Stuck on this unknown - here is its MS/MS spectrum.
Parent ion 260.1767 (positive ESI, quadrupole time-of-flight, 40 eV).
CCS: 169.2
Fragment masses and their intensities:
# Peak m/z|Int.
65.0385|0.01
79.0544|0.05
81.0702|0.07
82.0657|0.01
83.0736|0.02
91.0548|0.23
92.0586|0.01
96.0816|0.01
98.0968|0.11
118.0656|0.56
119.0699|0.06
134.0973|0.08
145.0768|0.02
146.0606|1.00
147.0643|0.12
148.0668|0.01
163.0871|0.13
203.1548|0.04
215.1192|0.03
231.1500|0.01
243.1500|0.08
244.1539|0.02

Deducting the [M+H]+ adduct from the precursor gives 260.1767 - 1.0073 = 259.1694 Da.
Neutral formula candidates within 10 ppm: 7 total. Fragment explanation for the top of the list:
C12H22FN3O2 -0.7 ppm, 11%
C15H21N3O +3.7 ppm, 91%
C12H25N3OS -9.3 ppm, 11%
C8H18FN9 +9.7 ppm, 20%
m/z 215.1192 fits C13H15N2O+ from C15H21N3O but has no sub-formula in C8H18FN9.
Going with C15H21N3O here - most fragments fit it, +3.7 ppm off, RDBE 7.
Breaking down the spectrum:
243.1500 C15H19N2O+, loss of ammonia (H3N)
203.1548 C13H19N2+, loss of C2H3NO
163.0871 C9H11N2O+, loss of C6H11N
146.0606 C9H8NO+, loss of C6H14N2
118.0656 C8H8N+, loss of C7H14N2O
98.0968 C6H12N+, loss of C9H10N2O
81.0702 C6H9+, loss of C9H13N3O
79.0544 C6H7+, loss of C9H15N3O
Compound: N(C(=O)c1ccnc(C2CC2)c1)C1CCNC1(C)C; Formula: C15H21N3O
